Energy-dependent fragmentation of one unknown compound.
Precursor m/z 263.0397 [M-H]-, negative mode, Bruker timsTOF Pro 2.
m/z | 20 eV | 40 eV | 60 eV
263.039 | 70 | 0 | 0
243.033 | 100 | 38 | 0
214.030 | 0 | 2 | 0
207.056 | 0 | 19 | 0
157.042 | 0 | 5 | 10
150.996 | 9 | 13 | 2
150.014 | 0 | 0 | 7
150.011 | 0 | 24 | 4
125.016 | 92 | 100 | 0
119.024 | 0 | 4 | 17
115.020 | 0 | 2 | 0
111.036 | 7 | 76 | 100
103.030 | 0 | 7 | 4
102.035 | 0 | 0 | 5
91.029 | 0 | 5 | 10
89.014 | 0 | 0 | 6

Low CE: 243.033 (C13H8ClN2O-) most intense. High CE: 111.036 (C5H4FN2-) most intense.
{"formula": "C13H10ClFN2O", "smiles": "O=C(Cc1ccc(Cl)cc1)Nc1ccncc1F"}
